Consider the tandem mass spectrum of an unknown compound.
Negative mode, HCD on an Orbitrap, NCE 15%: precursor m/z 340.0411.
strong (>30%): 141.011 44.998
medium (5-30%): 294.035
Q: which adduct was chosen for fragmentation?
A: [M+HCOO]-
Q: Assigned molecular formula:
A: C14H14ClNO2S
Q: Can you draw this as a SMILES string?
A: Cc1cc(Cl)ccc1OCCNC(=O)c1cccs1
